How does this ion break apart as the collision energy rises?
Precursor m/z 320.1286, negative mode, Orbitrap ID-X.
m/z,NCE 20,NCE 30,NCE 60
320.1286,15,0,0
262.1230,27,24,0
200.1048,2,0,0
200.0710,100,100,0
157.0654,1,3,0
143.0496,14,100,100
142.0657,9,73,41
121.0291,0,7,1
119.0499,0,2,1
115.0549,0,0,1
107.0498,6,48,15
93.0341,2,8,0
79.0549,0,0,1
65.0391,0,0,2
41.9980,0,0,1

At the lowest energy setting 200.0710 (C12H10NO2-) is the base peak; at the highest, 143.0496 (C10H7O-) is.
Anyone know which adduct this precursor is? [M-H]-
From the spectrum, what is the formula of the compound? C20H19NO3
SMILES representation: c12ccccc1cc(OCC(=O)NCCc1cccc(O)c1)cc2
